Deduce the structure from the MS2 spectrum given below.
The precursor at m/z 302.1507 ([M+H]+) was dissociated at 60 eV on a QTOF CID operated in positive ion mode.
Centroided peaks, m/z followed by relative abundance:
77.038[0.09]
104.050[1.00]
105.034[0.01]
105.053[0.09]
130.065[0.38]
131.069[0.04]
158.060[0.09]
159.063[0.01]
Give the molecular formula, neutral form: C16H19N3O3
Annotated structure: NC(=O)C1(O)CCN(Cc2cnc(-c3ccccc3)o2)CC1
